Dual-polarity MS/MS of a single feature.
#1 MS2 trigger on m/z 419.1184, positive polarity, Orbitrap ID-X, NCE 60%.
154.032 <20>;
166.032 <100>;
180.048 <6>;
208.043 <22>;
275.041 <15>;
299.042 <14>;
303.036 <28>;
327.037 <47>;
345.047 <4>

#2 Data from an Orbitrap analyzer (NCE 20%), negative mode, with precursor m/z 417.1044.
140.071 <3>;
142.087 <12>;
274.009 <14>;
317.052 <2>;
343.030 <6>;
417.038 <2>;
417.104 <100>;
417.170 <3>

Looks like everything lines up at 418.1111 from 419.1184 as [M+H]+; 418.1117 from 417.1044 as [M-H]- neutral.
Molecular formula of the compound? C21H23ClN2O3S. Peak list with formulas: from the [M-H]- precursor, 343.030 C17H12ClN2O2S-; 274.009 C14H9ClNOS-; 142.087 C7H12NO2-. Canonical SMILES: Cc1sc2c(c1C)C(c1ccc(Cl)cc1)=NC(CC(=O)OC(C)(C)C)C(=O)N2.
